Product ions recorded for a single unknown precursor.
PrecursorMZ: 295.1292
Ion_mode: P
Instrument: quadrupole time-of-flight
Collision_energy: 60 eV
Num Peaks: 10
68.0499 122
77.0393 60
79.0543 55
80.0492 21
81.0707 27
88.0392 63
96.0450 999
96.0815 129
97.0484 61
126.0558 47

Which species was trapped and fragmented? [M+H]+
Determine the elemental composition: C14H18N2O5
Tentative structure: Cc1cc(COCC(=O)N2C3CCC(C3)C2C(=O)O)no1
